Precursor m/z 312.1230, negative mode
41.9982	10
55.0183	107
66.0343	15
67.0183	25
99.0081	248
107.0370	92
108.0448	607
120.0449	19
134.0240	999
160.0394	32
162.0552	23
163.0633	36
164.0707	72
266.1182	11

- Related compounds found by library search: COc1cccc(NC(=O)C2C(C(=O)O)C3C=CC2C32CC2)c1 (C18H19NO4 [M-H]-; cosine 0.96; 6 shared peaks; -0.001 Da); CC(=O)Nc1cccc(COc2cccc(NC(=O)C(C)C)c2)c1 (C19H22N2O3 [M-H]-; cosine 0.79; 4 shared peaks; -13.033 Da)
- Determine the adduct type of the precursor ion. [M-H]-
- Which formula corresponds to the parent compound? C18H19NO4
- Please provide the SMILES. O=C(O)CCC(=O)Nc1cccc(OCCc2ccccc2)c1
- What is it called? 4-oxo-4-[3-(2-phenylethoxy)anilino]butanoic acid
- Instrument: Orbitrap ID-X
- CE: NCE 60
